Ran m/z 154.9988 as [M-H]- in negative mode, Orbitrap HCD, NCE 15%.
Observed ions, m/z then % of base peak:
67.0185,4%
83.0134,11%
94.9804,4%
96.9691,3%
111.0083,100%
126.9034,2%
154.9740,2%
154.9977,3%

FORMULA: C6H4O5
SMILES: O=C(O)c1ccc(C(=O)O)o1
NAME: 2,5-Furandicarboxylic acid
